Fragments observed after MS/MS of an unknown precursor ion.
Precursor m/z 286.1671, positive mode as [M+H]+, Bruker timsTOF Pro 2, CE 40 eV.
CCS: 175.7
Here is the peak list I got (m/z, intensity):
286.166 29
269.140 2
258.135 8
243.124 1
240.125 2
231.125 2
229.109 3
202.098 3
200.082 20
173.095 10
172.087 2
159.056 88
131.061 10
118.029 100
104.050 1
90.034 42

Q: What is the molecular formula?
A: C15H19N5O
Q: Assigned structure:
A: Cc1nc(C)n(-c2ccc(C(=O)N3CCC(N)C3)cc2)n1
